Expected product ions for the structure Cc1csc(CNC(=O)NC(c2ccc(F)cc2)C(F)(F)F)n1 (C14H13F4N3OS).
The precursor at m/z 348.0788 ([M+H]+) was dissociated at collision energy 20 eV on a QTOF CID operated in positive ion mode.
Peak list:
{112.0222, 53} | {129.0488, 100} | {155.0277, 30} <C6H7N2OS+> | {348.0795, 17} <C14H14F4N3OS+>
Collision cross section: 176.1
